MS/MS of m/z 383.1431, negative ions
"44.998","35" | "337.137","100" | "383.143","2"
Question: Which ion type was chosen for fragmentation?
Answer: [M+HCOO]-
Question: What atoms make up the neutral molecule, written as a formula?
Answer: C17H20F2N2O3
Question: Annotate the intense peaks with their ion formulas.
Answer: 337.137 C17H19F2N2O3-
Question: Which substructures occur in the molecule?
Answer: amide; alcohol; benzene ring; piperidine; aryl fluoride
Question: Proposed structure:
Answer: NC(=O)C1(O)CCN(C(=O)C2(c3ccc(F)cc3F)CCC2)CC1
Question: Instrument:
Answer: Orbitrap ID-X
Question: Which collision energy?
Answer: NCE 15%
